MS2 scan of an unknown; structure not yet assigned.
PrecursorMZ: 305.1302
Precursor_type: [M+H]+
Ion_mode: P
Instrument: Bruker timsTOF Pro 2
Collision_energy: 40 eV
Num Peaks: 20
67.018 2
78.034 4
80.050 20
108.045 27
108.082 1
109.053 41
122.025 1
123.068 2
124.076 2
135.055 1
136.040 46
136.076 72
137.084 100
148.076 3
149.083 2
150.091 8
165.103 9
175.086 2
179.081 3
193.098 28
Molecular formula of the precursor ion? C16H18FN2O3+
What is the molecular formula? C16H17FN2O3
Rings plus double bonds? 9
What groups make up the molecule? amide; benzene ring; pyridine; aryl fluoride
Structure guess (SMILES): CC(CNC(=O)c1ccn(C)c(=O)c1)Oc1ccccc1F
Name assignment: N-[2-(2-fluorophenoxy)propyl]-1-methyl-2-oxo-1,2-dihydropyridine-4-carboxamide
